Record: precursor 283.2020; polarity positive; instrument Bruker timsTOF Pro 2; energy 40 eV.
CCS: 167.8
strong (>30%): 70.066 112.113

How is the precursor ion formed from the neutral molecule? [M+H]+. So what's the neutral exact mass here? 282.1943. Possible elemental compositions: C15H26N2O3 (+1.3 ppm), C12H27FN2O4 (-2.7 ppm), C10H27ClN6O (+4.4 ppm), C8H23FN8O2 (+6.8 ppm), C13H23FN6 (-7.4 ppm); 10 CHNOPSFCl formulas within 10 ppm. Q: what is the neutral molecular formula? C15H26N2O3. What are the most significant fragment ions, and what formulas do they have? 112.113 C7H14N+, 70.066 C4H8N+. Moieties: carboxylic acid, amide, tertiary amine, piperidine, pyrrolidine. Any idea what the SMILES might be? CC(C)N1CCCC1C(=O)N1CCC(CC(=O)O)CC1.
